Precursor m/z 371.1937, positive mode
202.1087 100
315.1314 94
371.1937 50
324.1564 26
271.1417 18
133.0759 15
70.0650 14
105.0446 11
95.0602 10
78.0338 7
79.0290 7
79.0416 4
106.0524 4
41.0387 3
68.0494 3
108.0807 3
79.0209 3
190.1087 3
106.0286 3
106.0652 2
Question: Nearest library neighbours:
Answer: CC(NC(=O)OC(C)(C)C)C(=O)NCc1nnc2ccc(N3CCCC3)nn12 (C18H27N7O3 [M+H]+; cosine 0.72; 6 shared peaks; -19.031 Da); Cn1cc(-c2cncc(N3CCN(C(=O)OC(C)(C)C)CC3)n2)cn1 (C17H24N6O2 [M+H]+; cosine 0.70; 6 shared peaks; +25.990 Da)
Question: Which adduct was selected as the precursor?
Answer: [M+Na]+
Question: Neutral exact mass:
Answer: 348.2049
Question: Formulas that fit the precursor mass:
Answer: C19H28N2O4 (-1.2 ppm), C19H34ClFS (-2.6 ppm), C12H25FN8O3 (+3.2 ppm), C19H31ClF2O (+3.8 ppm); 15 CHNOPSFCl formulas within 5 ppm
Question: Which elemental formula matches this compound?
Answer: C19H28N2O4
Question: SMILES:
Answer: CC(C)(C)OC(=O)NC1CCCC(NC(=O)OCc2ccccc2)C1
Question: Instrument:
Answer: Orbitrap ID-X, MSn scans merged into one pseudo-MS2
Question: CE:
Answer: merged NCE 20/30/40/60
